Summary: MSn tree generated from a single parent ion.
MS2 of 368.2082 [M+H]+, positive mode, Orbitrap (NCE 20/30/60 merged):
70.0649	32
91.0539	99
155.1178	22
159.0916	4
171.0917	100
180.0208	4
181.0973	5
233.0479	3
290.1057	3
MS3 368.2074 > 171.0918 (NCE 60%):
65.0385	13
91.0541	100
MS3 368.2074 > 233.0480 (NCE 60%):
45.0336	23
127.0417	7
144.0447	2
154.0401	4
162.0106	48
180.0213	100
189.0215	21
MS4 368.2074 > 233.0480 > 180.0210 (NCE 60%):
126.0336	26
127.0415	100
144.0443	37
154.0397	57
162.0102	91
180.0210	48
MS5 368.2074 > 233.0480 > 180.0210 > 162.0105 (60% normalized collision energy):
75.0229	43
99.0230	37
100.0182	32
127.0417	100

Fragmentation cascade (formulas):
C20H26N5O2+ -(C9H15N3O2)-> C11H11N2+
Q: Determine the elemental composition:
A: C20H25N5O2
Q: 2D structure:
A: O=C(NC1CC1)C1CCCN1C(=O)NCc1cnn(Cc2ccccc2)c1
